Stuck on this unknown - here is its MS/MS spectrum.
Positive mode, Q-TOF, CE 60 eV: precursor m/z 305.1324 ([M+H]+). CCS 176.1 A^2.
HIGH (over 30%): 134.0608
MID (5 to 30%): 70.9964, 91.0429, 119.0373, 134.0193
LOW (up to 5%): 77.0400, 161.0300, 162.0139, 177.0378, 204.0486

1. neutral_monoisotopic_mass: 304.1245
2. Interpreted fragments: 204.0486 C11H10NOS+
3. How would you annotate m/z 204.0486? C11H10NOS+
4. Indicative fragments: 77.0400 = phenyl
5. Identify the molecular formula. C16H20N2O2S
6. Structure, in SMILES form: COc1ccc(-c2nc(CN3CCC(O)CC3)cs2)cc1
7. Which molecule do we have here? 1-{[2-(4-methoxyphenyl)-1,3-thiazol-4-yl]methyl}piperidin-4-ol
